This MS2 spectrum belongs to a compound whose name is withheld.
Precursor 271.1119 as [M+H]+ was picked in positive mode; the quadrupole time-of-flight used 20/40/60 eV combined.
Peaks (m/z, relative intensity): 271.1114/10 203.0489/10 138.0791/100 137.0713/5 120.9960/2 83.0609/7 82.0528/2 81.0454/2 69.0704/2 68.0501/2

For [M+H]+ the neutral molecule weighs 271.1119 - 1.0073 = 270.1046.
Taking C12H18N2O3S from the 28 candidates at 10 ppm (+3.0 ppm error, RDBE 5).
My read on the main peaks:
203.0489 C7H11N2O3S+, loss of C5H8
138.0791 C7H10N2O+, loss of C5H9O2S
137.0713 C7H9N2O+, loss of C5H10O2S
83.0609 C4H7N2+, loss of C8H12O3S
Suggested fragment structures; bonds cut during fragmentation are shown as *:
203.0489 *S(=O)(=O)C(C)c1nc(C2CC2)no1
138.0791 *C(C)c1nc(C2CC2)no1
137.0713 *C(C)c1nc(C2CC2)no1
Structure: CC(c1nc(C2CC2)no1)S(=O)(=O)C1CCCC1 (C12H18N2O3S).
